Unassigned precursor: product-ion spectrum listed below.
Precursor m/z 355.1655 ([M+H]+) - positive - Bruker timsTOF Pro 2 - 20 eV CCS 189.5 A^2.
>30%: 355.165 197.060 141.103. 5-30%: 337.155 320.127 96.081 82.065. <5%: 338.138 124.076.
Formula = C20H22N2O4
Smiles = NC(=O)CC1(O)CCCN(C(=O)c2ccc(Oc3ccccc3)cc2)C1
